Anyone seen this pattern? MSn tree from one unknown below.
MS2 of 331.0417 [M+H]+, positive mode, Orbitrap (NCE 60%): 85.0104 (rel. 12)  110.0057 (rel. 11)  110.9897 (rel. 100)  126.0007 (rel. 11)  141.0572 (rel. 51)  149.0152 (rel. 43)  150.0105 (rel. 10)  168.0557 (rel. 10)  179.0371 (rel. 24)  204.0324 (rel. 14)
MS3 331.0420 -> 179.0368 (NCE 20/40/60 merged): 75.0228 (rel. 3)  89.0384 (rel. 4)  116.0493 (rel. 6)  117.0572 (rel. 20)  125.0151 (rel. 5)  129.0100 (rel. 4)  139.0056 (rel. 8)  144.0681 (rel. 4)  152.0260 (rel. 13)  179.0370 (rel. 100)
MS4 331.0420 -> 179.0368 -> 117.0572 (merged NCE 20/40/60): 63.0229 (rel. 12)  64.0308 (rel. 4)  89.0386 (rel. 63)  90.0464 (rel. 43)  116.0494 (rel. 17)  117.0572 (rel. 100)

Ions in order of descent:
C15H12ClN4OS+ -(C6H4N2OS)-> C9H8ClN2+
Formula: C15H11ClN4OS
Smiles: O=C(NN=Cc1cn[nH]c1-c1ccc(Cl)cc1)c1cccs1
